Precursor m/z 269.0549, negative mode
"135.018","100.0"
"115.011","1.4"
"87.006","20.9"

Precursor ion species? [M-H]-
Give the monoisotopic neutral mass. 270.0616
Elemental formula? C12H9F3N2O2
Which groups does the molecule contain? carboxylic acid, benzene ring, pyrazole, trifluoromethyl
Identity: 4-{[3-(trifluoromethyl)-1H-pyrazol-1-yl]methyl}benzoic acid
Structure, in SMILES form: O=C(O)c1ccc(Cn2ccc(C(F)(F)F)n2)cc1
Instrument: Bruker timsTOF Pro 2
Energy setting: 60 eV
CCS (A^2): 163.6
